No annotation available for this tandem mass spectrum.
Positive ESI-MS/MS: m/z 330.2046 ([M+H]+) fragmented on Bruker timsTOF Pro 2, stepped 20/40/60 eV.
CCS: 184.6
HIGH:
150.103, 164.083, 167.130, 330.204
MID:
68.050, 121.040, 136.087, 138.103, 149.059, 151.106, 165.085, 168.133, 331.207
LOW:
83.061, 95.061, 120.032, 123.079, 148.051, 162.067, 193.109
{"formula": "C16H23N7O", "groups": "aniline nitrogen, urea, pyridine", "smiles": "CCc1nc2n(n1)CCCC2NC(=O)Nc1ccc(N(C)C)nc1", "name": "1-[6-(dimethylamino)pyridin-3-yl]-3-{2-ethyl-5H,6H,7H,8H-[1,2,4]triazolo[1,5-a]pyridin-8-yl}urea"}
